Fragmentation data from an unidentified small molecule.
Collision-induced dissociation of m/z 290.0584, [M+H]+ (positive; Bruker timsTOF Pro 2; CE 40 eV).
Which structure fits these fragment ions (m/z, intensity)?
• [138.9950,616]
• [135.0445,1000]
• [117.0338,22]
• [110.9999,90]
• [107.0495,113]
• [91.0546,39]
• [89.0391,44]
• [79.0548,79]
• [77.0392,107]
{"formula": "C15H12ClNO3", "smiles": "O=C(O)c1cccc(CNC(=O)c2ccc(Cl)cc2)c1"}
